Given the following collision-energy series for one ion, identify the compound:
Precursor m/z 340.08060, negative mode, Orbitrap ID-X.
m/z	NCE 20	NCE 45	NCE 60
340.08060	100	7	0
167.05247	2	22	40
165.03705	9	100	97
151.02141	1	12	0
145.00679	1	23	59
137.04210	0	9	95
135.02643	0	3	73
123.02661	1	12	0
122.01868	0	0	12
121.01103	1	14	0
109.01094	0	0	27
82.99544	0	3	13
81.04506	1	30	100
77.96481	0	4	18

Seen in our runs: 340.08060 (C14H18N3O3S2-) tops the low-energy scan, 81.04506 (C4H5N2-) tops the high-energy scan.
1. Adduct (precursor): [M-H]-
2. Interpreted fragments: 167.05247 C9H11OS-, 165.03705 C9H9OS-, 151.02141 C8H7OS-, 145.00679 C4H5N2O2S-, 137.04210 C8H9S-, 135.02643 C8H7S-, 123.02661 C7H7S-, 122.01868 C7H6S-
3. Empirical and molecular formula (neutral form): C14H19N3O3S2
4. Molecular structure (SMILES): Cn1cc(S(=O)(=O)NCC2(c3cccs3)CCOCC2)cn1
